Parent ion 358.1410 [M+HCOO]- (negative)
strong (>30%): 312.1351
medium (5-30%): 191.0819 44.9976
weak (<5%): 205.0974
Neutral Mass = 313.1426
Candidate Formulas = C8H21FN7O3P (+0.1 ppm), C17H19N3O3 (+0.5 ppm), C12H22F3N3OS (-2.5 ppm), C12H19F4N3O2 (+4.7 ppm), C12H28ClN3S2 (+4.7 ppm); 18 CHNOPSFCl formulas within 5 ppm
Formula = C17H19N3O3
Rdbe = 10
Smiles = O=C(NCC(O)c1ccccn1)c1ccnc(OCC2CC2)c1
Instrument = Orbitrap ID-X
Collision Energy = 20% (normalized)
